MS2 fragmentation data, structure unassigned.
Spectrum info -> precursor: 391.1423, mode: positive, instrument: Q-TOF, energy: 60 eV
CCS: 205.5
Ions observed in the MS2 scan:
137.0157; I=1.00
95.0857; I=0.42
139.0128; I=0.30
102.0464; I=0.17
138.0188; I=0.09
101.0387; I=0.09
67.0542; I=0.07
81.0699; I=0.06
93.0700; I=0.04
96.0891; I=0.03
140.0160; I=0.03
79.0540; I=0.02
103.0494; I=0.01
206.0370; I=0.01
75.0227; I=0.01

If [M+H]+ is correct, the neutral compound is 391.1423 - 1.0073 = 390.1350 Da.
Accurate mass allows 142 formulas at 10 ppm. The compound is C20H23ClN2O4 (+1.0 ppm, 10 rings plus double bonds).
Reading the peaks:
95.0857 C7H11+, loss of C13H13ClN2O4
93.0700 C7H9+, loss of C13H15ClN2O4
81.0699 C6H9+, loss of C14H15ClN2O4
67.0542 C5H7+, loss of C15H17ClN2O4
Spectrum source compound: Cc1nc(CNC(=O)CC2CCC(C(=O)O)CC2)oc1-c1ccc(Cl)cc1, C20H23ClN2O4.
